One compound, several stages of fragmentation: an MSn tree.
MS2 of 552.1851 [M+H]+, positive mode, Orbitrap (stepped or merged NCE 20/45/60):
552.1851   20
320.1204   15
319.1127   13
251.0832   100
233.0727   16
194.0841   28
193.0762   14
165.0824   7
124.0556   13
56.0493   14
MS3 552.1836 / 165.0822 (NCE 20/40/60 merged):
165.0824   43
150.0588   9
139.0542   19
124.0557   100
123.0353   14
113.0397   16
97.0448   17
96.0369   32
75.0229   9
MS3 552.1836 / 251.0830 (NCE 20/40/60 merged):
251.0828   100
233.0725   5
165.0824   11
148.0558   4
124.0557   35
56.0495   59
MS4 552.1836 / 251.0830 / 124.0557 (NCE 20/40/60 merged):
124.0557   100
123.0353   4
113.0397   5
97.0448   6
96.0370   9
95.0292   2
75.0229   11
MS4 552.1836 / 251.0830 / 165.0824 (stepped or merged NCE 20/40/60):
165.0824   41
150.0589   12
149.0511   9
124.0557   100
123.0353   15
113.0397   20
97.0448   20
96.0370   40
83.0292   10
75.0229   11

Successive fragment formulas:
C31H24F2N5O3+, minus C22H14FN3O3 gives C9H10FN2+
Molecular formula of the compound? C31H23F2N5O3
What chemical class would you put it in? Anilides
Suggested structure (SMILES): Cc1c(C(=O)Nc2ccc(Oc3ccnc4[nH]cc(-c5ccccc5)c34)c(F)c2)c(=O)n(-c2ccc(F)cc2)n1C
